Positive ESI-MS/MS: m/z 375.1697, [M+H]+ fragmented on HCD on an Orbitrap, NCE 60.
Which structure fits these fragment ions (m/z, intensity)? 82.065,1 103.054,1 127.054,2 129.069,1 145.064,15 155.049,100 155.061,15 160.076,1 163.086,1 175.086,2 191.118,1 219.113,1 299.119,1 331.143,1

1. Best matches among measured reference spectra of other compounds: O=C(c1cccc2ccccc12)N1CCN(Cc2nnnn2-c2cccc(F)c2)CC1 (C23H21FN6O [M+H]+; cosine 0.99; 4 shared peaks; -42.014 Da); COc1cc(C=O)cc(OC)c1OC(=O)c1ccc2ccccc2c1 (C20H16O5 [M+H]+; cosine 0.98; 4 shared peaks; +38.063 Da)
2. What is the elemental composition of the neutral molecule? C23H22N2O3
3. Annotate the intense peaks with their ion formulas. 155.061 C10H7N2+; 155.049 C11H7O+; 145.064 C10H9O+
4. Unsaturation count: 14
5. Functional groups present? amide; lactam; methoxy; benzene ring
6. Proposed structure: COc1cc(NC(=O)c2cccc3ccccc23)ccc1N1CCCCC1=O
